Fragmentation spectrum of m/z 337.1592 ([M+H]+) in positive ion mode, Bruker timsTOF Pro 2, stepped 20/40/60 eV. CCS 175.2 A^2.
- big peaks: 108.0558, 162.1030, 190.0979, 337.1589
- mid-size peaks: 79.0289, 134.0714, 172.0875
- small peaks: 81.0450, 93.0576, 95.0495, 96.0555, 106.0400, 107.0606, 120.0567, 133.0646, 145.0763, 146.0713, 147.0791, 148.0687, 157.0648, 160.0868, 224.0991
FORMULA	C15H18F2N6O
SMILES	O=C(Nc1ccn(CC(F)F)n1)C1CCN(c2cnccn2)CC1
